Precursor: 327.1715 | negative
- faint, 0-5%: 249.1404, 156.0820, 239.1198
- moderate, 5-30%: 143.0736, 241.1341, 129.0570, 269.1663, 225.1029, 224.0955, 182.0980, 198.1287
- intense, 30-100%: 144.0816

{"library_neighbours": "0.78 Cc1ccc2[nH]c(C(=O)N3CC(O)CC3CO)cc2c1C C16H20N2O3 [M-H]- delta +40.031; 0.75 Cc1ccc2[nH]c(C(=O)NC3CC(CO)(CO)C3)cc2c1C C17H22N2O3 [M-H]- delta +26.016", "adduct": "[M-H]-", "neutral_mass": "328.1787", "formula": "C19H24N2O3", "smiles": "CCc1cccc2[nH]c(C(=O)N3CC(C)(C)OC4COCC43)cc12", "instrument": "Bruker timsTOF Pro 2", "collision_energy": "40 eV", "ccs": "184.0"}
